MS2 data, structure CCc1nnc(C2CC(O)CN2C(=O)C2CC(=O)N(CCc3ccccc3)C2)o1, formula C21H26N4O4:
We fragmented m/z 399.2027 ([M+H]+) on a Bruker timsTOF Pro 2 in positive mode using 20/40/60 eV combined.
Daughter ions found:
moz = 79.056, rel = 4, annotation = C6H7+; moz = 86.061, rel = 23, annotation = C4H8NO+; moz = 105.071, rel = 64, annotation = C8H9+; moz = 125.072, rel = 17, annotation = C6H9N2O+; moz = 134.097, rel = 40, annotation = C9H12N+; moz = 142.051, rel = 6, annotation = C6H8NO3+; moz = 149.072, rel = 11, annotation = C8H9N2O+; moz = 184.109, rel = 6, annotation = C8H14N3O2+; moz = 188.108, rel = 4, annotation = C12H14NO+; moz = 216.103, rel = 9, annotation = C13H14NO2+; moz = 266.115, rel = 57, annotation = C12H16N3O4+; moz = 399.204, rel = 100, annotation = C21H27N4O4+
CCS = 190.8
